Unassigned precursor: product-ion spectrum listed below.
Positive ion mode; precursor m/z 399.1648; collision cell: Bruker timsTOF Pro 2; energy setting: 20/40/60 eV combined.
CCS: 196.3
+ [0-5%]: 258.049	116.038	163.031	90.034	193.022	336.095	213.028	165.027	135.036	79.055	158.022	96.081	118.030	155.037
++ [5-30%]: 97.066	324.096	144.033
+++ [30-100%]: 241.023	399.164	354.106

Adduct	[M+H]+
Formula	C18H21F3N4O3
Smiles	CN(C)C1(CNC(=O)c2cccc(-c3noc(C(F)(F)F)n3)c2)CCOCC1
